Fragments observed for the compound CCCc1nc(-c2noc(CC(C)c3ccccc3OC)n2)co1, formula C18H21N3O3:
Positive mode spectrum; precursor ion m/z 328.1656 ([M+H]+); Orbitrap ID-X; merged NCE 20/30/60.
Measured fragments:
S (> 30 %): [105.0696 [C8H9+] 135.0802 [C9H11O+]]
M (5–30 %): [79.0539 [C6H7+] 103.0539 [C8H7+] 152.0817 [C7H10N3O+] 328.1655 [C18H22N3O3+]]
W (≤ 5 %): [95.0488 [C6H7O+] 120.0567]
